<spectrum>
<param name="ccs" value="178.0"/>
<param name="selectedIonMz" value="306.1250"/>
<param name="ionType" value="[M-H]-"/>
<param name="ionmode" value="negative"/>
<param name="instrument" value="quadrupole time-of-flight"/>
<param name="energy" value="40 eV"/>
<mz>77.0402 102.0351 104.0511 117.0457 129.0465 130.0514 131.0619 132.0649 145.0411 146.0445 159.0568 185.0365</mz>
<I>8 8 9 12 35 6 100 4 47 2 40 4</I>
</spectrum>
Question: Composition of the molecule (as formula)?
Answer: C18H17N3O2
Question: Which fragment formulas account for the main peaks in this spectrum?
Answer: 185.0365 C10H5N2O2-, 159.0568 C9H7N2O-, 145.0411 C8H5N2O-, 131.0619 C8H7N2-, 129.0465 C8H5N2-, 117.0457 C7H5N2-, 104.0511 C7H6N-, 102.0351 C7H4N-
Question: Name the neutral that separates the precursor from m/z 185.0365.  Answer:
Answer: C8H11N
Question: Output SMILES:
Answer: Cc1cc(C)cc(NC(=O)Cn2c(=O)cnc3ccccc32)c1
